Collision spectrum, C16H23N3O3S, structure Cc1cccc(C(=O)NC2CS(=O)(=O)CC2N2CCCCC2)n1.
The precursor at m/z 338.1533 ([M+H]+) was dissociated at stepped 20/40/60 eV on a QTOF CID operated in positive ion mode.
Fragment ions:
338.1537 999
253.0651 553
92.0501 471
120.0455 151
163.0873 82
119.0609 78
86.0969 61
138.1282 47
145.0771 43
189.1027 27
